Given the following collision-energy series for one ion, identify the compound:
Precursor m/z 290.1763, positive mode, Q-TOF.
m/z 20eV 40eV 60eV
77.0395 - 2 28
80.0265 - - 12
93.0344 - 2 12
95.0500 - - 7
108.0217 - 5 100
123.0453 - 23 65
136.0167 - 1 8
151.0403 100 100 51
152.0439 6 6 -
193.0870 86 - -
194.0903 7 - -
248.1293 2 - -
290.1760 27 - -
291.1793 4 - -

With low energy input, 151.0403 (C8H7O3+) is the prominent product ion; with high energy input, 108.0217 (C6H4O2+) is.
1. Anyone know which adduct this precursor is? [M+H-CH3OH]+
2. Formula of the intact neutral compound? C18H27NO4
3. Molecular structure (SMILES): COc1cc(C(=O)NCC(C)(OC)C2CC2)ccc1OC(C)C
